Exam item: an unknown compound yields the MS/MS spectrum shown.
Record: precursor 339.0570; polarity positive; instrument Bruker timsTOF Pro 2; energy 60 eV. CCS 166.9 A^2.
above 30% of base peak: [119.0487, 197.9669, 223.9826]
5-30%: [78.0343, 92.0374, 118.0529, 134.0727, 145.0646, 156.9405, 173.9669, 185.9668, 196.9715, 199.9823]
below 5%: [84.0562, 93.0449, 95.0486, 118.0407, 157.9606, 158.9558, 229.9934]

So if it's [M+H]+, the molecule itself is 339.0570 - 1.0073 = 338.0497 Da.
The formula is C12H15BrN6O (+1.9 ppm, RDBE 8).
So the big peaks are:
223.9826 C8H7BrN3+, loss of C4H9N3O
197.9669 C6H5BrN3+, loss of C6H11N3O
185.9668 C5H5BrN3+, loss of C7H11N3O
156.9405 C4H2BrN2+, loss of C8H14N4O
134.0727 C7H8N3+, loss of C5H8BrN3O
Substructure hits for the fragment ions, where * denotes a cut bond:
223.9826 *C1CC(*)N(c2ncc(Br)cn2)C1
185.9668 *CN(*)c1ncc(Br)cn1
156.9405 *c1ncc(Br)cn1
Final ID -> COC1CC(c2nc(C)n[nH]2)N(c2ncc(Br)cn2)C1 | C12H15BrN6O
